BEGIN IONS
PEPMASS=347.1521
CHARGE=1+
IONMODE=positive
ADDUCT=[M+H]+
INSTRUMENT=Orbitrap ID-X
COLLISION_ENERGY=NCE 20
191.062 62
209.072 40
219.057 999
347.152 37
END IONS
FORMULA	C17H19FN4O3
FRAGMENTS	219.057 C11H8FN2O2+; 191.062 C10H8FN2O+
SMILES	CC(=O)N1CCN(C(=O)Cn2cnc3cc(F)c(C)cc3c2=O)CC1
